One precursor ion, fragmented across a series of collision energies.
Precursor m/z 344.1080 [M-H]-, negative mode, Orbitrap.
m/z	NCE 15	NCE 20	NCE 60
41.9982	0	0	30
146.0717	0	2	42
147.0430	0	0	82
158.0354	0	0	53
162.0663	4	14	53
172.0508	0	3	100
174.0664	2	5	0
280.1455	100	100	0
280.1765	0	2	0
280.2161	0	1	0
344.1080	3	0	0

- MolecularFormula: C17H19N3O3S
- Structure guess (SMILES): N1(C)c2ccc(NC(=O)C(C)c3ccccc3)cc2N(C)S1(=O)=O
